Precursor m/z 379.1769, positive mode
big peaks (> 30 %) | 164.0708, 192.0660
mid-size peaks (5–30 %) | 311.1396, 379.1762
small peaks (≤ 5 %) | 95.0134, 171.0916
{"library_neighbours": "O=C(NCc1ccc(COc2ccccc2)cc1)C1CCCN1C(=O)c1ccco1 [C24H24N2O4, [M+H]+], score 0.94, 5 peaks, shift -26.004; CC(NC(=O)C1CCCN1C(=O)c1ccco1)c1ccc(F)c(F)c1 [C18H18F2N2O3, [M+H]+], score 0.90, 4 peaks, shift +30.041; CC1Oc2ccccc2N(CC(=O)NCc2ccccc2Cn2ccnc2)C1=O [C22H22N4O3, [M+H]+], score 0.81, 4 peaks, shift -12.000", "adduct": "[M+H]+", "neutral_mass": "378.1692", "candidate_formulas": "C14H28ClN6O2P (-1.0 ppm), C21H22N4O3 (+1.1 ppm), C15H28Cl2N6O (-1.4 ppm), C19H27N2O4P (-3.2 ppm), C13H27ClN8OS (-5.5 ppm); 87 CHNOPSFCl formulas within 10 ppm", "formula": "C21H22N4O3", "fragments": "311.1396 C18H19N2O3+; 192.0660 C10H10NO3+; 164.0708 C9H10NO2+", "rdbe": "13", "smiles": "O=C(NCc1ccc(Cn2cccn2)cc1)C1CCCN1C(=O)c1ccco1", "instrument": "Bruker timsTOF Pro 2", "collision_energy": "20 eV", "ccs": "179.8"}
